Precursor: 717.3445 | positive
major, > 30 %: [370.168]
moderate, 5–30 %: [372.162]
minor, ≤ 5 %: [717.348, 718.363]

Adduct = [2M+Na]+
Formula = C17H25N5OS
Fragments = 370.168 C17H25N5NaOS+
Instrument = Bruker timsTOF Pro 2
Collision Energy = 20 eV
Ccs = 266.1
